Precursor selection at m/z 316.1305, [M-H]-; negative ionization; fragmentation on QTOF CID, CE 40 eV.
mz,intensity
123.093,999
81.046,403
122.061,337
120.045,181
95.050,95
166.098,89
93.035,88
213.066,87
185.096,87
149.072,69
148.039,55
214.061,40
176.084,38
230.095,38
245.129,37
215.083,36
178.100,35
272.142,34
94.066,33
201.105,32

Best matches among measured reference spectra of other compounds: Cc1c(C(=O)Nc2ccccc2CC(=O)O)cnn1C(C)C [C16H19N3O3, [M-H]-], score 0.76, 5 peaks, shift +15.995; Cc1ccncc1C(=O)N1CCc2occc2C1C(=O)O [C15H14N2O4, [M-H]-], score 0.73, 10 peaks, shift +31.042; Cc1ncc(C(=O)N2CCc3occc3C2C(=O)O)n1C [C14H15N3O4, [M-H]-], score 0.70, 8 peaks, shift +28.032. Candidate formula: C16H19N3O4. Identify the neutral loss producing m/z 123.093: C9H7NO4. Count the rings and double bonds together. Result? 9. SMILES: CCCn1ncc(C(=O)N2CCc3occc3C2C(=O)O)c1C.
